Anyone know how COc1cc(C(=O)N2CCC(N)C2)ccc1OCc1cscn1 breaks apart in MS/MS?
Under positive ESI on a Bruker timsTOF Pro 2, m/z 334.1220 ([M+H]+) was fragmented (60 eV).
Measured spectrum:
205.0199 5 C10H7NO2S+
204.0121 5 C10H6NO2S+
151.0403 19 C8H7O3+
149.0298 9
123.0446 10 C7H7O2+
98.0063 100 C4H4NS+
70.9957 19
Ion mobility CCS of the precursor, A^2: 183.6
